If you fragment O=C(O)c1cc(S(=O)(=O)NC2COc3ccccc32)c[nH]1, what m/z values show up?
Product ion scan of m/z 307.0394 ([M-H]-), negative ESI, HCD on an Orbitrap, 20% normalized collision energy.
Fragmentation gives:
263.049 999 C12H11N2O3S-
307.039 573 C13H11N2O5S-
77.965 92 NO2S-
120.045 72 C7H6NO-
66.034 66 C4H4N-
129.996 48 C4H4NO2S-
184.076 21
